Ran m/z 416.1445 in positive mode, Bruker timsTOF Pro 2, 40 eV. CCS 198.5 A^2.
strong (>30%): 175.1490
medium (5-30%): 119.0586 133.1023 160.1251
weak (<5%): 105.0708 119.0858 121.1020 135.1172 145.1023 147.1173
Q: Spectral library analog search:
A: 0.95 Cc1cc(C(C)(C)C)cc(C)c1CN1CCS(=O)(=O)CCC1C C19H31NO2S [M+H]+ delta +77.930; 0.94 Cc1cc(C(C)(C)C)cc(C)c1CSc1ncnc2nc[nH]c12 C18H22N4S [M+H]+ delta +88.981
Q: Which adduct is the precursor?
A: [M+Na]+
Q: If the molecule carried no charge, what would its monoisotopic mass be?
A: 393.1545
Q: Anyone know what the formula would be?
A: C19H27N3O2S2
Q: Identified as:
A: 2-[(4-tert-butyl-2,6-dimethylphenyl)methanesulfonyl]-5-(pyrrolidin-1-yl)-1,3,4-thiadiazole
Q: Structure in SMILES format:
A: Cc1cc(C(C)(C)C)cc(C)c1CS(=O)(=O)c1nnc(N2CCCC2)s1
